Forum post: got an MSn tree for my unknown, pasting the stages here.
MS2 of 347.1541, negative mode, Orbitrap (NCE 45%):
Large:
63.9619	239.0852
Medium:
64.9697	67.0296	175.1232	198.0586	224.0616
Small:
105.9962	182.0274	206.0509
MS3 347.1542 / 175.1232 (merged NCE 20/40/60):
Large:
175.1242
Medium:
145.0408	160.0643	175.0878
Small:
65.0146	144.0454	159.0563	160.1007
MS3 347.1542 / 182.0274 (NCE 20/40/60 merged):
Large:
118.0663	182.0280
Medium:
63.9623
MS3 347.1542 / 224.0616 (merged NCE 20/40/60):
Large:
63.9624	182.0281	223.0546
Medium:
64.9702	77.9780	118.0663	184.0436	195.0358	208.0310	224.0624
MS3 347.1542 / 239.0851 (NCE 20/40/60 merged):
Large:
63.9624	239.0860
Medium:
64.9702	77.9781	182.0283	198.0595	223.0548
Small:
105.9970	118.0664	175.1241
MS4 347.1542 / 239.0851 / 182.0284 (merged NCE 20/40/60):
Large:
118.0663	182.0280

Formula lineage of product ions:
C17H23N4O2S-, minus C9H15N3 gives C8H8NO2S-
C17H23N4O2S-, minus C7H11N2 gives C10H12N2O2S-
C17H23N4O2S-, minus C6H8N2 gives C11H15N2O2S-, minus C3H7N gives C8H8NO2S-
What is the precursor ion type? [M-H]-. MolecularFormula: C17H24N4O2S. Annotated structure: C1C(Cn2cccn2)CC1NS(=O)(=O)c1ccc(C)c(N(C)C)c1.
